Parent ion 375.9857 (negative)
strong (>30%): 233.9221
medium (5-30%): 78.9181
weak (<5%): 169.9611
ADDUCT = [M-H]-
FORMULA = C13H16BrNO5S
FRAGMENTS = 233.9221 C6H5BrNO2S-, 78.9181 Br-
RDBE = 6
GROUPS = carboxylic acid, sulfonamide, benzene ring, aryl bromide
NAME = 4-[(4-bromobenzenesulfonamido)methyl]oxane-4-carboxylic acid
SMILES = O=C(O)C1(CNS(=O)(=O)c2ccc(Br)cc2)CCOCC1
INSTRUMENT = Bruker timsTOF Pro 2
COLLISION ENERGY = 40 eV
CCS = 173.7
